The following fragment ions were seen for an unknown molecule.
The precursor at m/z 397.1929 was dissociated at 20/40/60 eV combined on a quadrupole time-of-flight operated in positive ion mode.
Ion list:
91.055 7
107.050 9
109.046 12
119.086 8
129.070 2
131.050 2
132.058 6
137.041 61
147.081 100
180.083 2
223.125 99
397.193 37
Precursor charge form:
[M+H]+
What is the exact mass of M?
396.1849
Proposed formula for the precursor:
C23H26FN2O3+
Propose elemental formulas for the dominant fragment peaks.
223.125 C12H16FN2O+; 137.041 C8H6FO+; 109.046 C7H6F+
Any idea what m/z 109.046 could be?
C7H6F+
Neutral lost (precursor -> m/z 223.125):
C11H10O2
Marker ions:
109.046 = fluorobenzyl
Formula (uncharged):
C23H25FN2O3
Sum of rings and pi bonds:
12
What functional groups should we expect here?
amide; phenol; benzene ring; piperazine; aryl fluoride
Structure, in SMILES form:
Cc1ccc(C(=O)N2CCN(C(=O)C3CCCc4c(O)cccc43)CC2)cc1F
Compound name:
5-[4-(3-fluoro-4-methylbenzoyl)piperazine-1-carbonyl]-5,6,7,8-tetrahydronaphthalen-1-ol
